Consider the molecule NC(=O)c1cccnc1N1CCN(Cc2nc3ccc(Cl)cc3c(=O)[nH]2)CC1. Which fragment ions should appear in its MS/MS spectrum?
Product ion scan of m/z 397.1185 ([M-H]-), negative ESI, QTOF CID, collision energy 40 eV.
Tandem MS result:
No.,Product m/z,intensity,assignment
1,119.061,8,C7H7N2-
2,144.056,8,C8H6N3-
3,162.067,17,C8H8N3O-
4,179.001,8,C8H4ClN2O-
5,192.010,45,
6,208.029,20,C9H7ClN3O-
7,218.013,17,C10H5ClN3O-
8,220.028,11,C10H7ClN3O-
9,234.045,43,C11H9ClN3O-
10,248.061,47,C12H11ClN3O-
11,354.113,100,C18H17ClN5O-
12,397.120,41,C19H18ClN6O2-
Collision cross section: 192.4
